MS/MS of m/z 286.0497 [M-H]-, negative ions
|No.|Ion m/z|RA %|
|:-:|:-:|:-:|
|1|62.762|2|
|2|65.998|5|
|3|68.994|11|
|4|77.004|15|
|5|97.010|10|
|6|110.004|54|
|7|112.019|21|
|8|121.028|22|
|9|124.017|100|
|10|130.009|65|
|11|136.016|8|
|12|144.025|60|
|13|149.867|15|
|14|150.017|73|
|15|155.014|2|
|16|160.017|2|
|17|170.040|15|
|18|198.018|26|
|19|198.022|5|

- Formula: C13H9F4NO2
- Precursor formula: C13H8F4NO2-
- Enter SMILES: O=C(NC(c1ccc(F)cc1)C(F)(F)F)c1ccco1
- Instrument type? Bruker timsTOF Pro 2
- Energy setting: 60 eV
- CCS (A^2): 157.4
